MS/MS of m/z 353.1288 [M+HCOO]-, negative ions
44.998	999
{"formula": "C14H20N4O2S", "instrument": "Orbitrap ID-X", "collision_energy": "20% (normalized)"}
